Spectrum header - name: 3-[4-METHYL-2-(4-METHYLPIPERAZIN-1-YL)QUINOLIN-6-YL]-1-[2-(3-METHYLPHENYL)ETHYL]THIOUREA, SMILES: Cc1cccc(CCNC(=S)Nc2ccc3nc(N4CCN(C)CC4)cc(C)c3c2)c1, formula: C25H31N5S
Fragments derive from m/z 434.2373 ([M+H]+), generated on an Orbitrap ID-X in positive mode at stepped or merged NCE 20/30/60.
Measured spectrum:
84.0804, 8% = C5H10N+
242.0746, 100% = C13H12N3S+
268.0906, 4% = C15H14N3S+
299.1325, 67% = C16H19N4S+
434.2368, 37% = C25H32N5S+
